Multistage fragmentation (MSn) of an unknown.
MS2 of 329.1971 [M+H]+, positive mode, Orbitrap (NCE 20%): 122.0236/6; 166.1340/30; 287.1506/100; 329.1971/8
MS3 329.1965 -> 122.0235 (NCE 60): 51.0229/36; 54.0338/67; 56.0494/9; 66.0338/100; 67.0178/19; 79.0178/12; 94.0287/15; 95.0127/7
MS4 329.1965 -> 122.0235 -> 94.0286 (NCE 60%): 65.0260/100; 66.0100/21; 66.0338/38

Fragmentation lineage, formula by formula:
C18H25N4O2+ -(C12H21N3)-> C6H4NO2+ -(CO)-> C5H4NO+
Which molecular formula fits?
C18H24N4O2
Connectivity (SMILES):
CC(C)Oc1ccc(C(=O)N2CCCC(c3cnn(C)c3)C2)cn1
